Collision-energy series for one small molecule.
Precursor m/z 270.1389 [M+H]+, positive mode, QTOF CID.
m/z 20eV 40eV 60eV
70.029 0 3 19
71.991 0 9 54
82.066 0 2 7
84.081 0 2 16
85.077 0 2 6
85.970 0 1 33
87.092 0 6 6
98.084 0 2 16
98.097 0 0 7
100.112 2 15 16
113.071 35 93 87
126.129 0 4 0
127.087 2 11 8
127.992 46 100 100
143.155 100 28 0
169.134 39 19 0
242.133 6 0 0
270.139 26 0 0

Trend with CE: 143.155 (C8H19N2+) dominant early, 127.992 (C3H2N3OS+) dominant late.
FRAGMENTS	169.134 C9H17N2O+, 143.155 C8H19N2+, 127.992 C3H2N3OS+, 127.087 C6H11N2O+, 113.071 C5H9N2O+, 100.112 C6H14N+, 98.084 C5H10N2+, 84.081 C5H10N+
FORMULA	C11H19N5OS
SMILES	CC(C)C1CN(C)CCN1C(=O)Nc1cnns1
